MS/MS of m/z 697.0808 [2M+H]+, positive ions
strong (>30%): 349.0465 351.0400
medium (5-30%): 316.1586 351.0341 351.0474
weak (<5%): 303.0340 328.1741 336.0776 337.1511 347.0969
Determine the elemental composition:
C13H17ClN2O3S2
Which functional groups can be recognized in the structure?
amide, sulfonamide, thiophene, aryl chloride
Output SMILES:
O=C(NCCNS(=O)(=O)c1ccc(Cl)s1)C1CC1C1CC1
Which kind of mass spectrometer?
Bruker timsTOF Pro 2
Collision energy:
20 eV
CCS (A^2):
243.8
